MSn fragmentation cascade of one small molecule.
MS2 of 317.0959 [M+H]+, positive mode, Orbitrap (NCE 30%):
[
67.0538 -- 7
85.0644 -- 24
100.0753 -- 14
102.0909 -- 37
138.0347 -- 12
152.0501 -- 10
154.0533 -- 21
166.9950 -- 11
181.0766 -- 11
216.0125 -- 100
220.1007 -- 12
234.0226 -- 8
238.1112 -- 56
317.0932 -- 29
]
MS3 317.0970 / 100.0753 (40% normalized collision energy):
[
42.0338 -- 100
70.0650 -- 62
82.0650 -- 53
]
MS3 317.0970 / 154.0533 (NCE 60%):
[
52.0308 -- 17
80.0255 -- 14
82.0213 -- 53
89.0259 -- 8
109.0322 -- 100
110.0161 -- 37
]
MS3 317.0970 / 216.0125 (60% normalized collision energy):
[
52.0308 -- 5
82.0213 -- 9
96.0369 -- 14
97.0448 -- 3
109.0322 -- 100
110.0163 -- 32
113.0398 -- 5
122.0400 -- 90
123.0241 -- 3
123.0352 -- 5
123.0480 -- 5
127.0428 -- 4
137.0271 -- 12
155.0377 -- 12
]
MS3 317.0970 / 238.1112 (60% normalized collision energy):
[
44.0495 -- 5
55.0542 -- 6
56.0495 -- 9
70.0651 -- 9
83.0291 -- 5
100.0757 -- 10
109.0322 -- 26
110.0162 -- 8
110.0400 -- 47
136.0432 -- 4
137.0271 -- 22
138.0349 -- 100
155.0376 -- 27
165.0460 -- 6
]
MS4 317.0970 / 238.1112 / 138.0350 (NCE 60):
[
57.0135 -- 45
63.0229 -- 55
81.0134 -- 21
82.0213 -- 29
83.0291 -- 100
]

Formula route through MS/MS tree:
C13H18FN2O4S+, minus C8H8FNO3S gives C5H10NO+
C13H18FN2O4S+, minus C5H11NO gives C8H7FNO3S+
C13H18FN2O4S+, minus CH3O2S gives C12H15FN2O2+, minus C5H10NO gives C7H5FNO+
Formula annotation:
C13H17FN2O4S
Proposed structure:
CS(=O)(=O)Nc1ccc(F)cc1C(=O)NC1CCOCC1
